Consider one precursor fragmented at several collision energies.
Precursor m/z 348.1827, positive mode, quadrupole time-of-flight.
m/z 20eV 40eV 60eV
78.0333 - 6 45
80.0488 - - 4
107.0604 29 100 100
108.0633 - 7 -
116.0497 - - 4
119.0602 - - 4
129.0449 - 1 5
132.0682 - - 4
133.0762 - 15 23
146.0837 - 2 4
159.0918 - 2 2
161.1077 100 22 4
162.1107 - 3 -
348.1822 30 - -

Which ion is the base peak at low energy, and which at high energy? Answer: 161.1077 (C10H13N2+) and 107.0604 (C6H7N2+), respectively.
{"adduct": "[M+H]+", "fragments": "161.1077 C10H13N2+, 133.0762 C8H9N2+, 107.0604 C6H7N2+, 78.0333 C5H4N+", "formula": "C20H21N5O", "smiles": "CN(C(=O)c1cnc2ccccc2n1)C1CCN(c2ccccn2)CC1", "name": "N-methyl-N-[1-(pyridin-2-yl)piperidin-4-yl]quinoxaline-2-carboxamide"}
